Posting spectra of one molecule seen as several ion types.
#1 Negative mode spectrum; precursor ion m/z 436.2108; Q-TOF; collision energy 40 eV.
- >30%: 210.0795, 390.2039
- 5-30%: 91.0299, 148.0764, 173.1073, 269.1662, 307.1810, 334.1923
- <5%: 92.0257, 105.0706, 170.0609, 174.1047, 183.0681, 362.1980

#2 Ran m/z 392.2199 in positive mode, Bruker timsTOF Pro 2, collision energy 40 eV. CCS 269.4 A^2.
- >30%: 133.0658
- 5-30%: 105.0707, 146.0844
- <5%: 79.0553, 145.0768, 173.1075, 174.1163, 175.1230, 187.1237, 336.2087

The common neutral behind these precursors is 391.2126 from 436.2108 as [M+HCOO]-; 391.2126 from 392.2199 as [M+H]+.
What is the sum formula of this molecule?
C21H25N7O
Major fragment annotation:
from the [M+H]+ precursor, 146.0844 C9H10N2+; 145.0768 C9H9N2+; 133.0658 C9H9O+; 105.0707 C8H9+
What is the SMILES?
Cc1ccc(C(=O)NCC23CCCC2CN(c2ccc4nnnn4n2)C3)c(C)c1
